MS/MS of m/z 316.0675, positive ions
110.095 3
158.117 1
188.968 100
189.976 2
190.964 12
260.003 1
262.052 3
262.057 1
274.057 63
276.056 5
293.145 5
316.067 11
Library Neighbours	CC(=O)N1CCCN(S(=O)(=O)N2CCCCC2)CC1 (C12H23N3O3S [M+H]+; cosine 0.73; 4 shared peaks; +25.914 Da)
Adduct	[M+H-H2O]+
Formula	C13H19NO5S2
Fragments	274.057 C11H16NO3S2+, 188.968 C6H5O3S2+
Smiles	CC(C)CN(CCC(=O)O)C(=O)c1ccc(S(C)(=O)=O)s1
Instrument	Bruker timsTOF Pro 2
Collision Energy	20 eV
Ccs	171.1
